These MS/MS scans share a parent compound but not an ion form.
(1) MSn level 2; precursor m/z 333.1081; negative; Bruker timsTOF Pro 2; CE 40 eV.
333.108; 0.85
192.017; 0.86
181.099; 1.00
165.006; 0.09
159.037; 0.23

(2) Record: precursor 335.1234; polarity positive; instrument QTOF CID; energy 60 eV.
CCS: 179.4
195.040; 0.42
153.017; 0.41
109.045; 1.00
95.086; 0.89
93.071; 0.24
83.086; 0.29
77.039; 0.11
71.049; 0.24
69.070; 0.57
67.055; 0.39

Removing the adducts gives 334.1154 from 333.1081 as [M-H]-; 334.1161 from 335.1234 as [M+H]+.
{"formula": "C17H19FN2O2S", "fragments": "from the [M+H]+ precursor, 195.040 C9H8FN2S+, 109.045 C7H6F+, 95.086 C7H11+, 69.070 C5H9+, 67.055 C5H7+", "smiles": "CCC1(C(=O)Nc2ncc(-c3cccc(F)c3)s2)CCOCC1", "name": "4-ethyl-N-[5-(3-fluorophenyl)-1,3-thiazol-2-yl]oxane-4-carboxamide"}
